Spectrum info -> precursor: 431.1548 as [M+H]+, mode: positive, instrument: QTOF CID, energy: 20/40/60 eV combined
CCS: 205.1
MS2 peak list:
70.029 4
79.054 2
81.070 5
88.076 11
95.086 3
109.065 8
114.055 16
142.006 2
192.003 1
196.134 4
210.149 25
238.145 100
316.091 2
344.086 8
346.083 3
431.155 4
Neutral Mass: 430.1471
Precursor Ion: C20H26ClF2N2O4+
Fragments: 114.055 C5H8NO2+, 109.065 C7H9O+, 88.076 C4H10NO+
Formula: C20H25ClF2N2O4
Rdbe: 8
Groups: amide, benzene ring, morpholine, aryl chloride
Smiles: O=C(CC1(CC(=O)N2CCOCC2)CCCC1)Nc1ccc(OC(F)F)c(Cl)c1
Name: N-[3-chloro-4-(difluoromethoxy)phenyl]-2-{1-[2-(morpholin-4-yl)-2-oxoethyl]cyclopentyl}acetamide
